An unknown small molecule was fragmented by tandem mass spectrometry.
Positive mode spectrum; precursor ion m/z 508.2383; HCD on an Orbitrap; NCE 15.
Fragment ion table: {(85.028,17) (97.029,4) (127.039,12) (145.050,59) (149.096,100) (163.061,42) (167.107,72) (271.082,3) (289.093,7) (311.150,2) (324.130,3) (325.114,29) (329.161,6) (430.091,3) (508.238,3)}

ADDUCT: [M+NH4]+
FRAGMENTS: 325.114 C12H21O10+, 167.107 C10H15O2+, 163.061 C6H11O5+, 149.096 C10H13O+, 145.050 C6H9O4+
FORMULA: C22H34O12
GROUPS: ester; alcohol; glycoside
NAME: jasminoside R
SMILES: CC1=C(C(=O)OC2OC(COC3OC(CO)C(O)C(O)C3O)C(O)C(O)C2O)C(C)(C)CC=C1
